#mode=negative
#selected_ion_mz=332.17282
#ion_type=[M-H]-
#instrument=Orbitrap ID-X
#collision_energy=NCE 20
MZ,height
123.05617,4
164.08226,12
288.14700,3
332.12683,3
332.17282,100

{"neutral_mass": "333.1801", "formula": "C16H23N5O3", "groups": "amide; lactam; pyrazole", "smiles": "CC1=NNC(=O)C1CCNC(=O)c1nn(C)c2c1CC(C)OC2C"}
